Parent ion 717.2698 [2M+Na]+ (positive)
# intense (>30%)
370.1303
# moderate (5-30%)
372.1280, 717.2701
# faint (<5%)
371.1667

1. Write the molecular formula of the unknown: C18H22ClN3O2
2. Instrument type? Bruker timsTOF Pro 2
3. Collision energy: 20 eV
4. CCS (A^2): 245.1
